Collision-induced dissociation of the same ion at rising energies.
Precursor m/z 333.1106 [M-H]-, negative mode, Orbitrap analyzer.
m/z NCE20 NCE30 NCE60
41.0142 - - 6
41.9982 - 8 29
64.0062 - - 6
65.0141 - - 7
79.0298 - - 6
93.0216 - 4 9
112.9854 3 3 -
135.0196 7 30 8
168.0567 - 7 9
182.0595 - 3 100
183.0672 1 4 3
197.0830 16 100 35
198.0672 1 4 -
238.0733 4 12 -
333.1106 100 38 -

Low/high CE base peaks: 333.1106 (C17H13N6O2-) / 182.0595 (C10H6N4-).
Question: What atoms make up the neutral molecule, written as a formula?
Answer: C17H14N6O2
Question: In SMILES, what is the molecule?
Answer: Cn1nc(-c2ccccc2)c2c(NC(=O)c3cncc(O)c3)[nH]nc21
